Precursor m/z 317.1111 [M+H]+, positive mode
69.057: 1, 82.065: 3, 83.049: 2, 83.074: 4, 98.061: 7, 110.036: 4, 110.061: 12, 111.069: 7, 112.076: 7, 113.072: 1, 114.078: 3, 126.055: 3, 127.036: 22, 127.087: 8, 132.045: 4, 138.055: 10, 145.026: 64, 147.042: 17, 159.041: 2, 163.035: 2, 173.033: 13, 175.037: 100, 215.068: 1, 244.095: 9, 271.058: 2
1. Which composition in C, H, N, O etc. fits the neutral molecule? C14H15F3N2O3
2. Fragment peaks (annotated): 244.095 C12H13F3NO+, 175.037 C8H6F3O+, 147.042 C7H6F3+, 145.026 C7H4F3+, 138.055 C7H8NO2+, 127.087 C6H11N2O+, 127.036 C7H5F2+, 112.076 C6H10NO+
3. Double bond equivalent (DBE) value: 7
4. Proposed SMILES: NC(=O)C1CCN(C(=O)COc2cccc(C(F)(F)F)c2)C1
5. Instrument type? Bruker timsTOF Pro 2
6. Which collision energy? 40 eV
7. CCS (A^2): 170.6
